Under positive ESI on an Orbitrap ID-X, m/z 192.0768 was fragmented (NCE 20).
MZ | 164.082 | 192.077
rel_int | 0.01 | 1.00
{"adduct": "[M+H]+", "candidate_formulas": "C9H9N3O2 (+0.2 ppm)", "formula": "C9H9N3O2", "smiles": "Cc1cc(C(=O)O)c2cnn(C)c2n1"}
